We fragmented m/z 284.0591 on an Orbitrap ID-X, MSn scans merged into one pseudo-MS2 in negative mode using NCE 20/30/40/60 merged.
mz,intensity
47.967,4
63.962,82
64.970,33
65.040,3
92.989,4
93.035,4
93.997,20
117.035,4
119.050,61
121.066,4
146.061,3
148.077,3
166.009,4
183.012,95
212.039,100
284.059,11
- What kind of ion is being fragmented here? [M-H]-
- what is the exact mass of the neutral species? 285.0671
- Empirical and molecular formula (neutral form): C12H15NO5S
- Which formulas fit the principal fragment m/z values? 212.039 C9H10NO3S-; 183.012 C8H7O3S-; 119.050 C8H7O-; 64.970 HO2S-; 63.962 O2S-
- Present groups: carboxylic acid, sulfonamide, benzene ring
- What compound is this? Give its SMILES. c1(S(=O)(=O)N(C)C(C)C(=O)O)ccc2c(c1)CCO2
- Name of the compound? 2-(N-methyl-2,3-dihydro-1-benzofuran-5-sulfonamido)propanoic acid
